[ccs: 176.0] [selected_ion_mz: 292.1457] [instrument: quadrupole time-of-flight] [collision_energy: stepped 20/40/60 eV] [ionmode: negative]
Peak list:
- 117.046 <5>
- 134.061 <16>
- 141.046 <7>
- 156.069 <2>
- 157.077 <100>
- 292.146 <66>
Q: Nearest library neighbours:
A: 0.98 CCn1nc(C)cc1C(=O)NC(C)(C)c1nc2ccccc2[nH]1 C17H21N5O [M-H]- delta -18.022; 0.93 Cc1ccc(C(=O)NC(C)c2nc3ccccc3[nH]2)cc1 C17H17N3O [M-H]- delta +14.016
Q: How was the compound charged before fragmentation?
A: [M-H]-
Q: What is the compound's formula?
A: C18H19N3O
Q: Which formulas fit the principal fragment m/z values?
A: 157.077 C10H9N2-; 141.046 C9H5N2-; 134.061 C8H8NO-; 117.046 C7H5N2-
Q: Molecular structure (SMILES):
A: Cc1ccccc1C(=O)NC(C)(C)c1nc2ccccc2[nH]1
